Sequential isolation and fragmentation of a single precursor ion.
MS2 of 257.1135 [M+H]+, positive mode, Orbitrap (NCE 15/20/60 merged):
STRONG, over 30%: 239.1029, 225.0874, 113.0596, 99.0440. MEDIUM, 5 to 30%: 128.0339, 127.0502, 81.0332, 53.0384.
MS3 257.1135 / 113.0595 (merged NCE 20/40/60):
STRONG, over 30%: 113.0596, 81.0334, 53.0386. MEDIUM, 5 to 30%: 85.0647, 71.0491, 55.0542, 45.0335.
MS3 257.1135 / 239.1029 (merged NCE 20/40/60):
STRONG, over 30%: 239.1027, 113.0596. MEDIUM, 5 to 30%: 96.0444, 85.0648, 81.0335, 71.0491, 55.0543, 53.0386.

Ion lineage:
C11H17N2O5+, minus C5H8N2O3 gives C6H9O2+
C11H17N2O5+, minus H2O gives C11H15N2O4+
- Identify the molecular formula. C11H16N2O5
- Tentative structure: COCC(C)(CC(=O)O)NC(=O)c1cc(C)on1
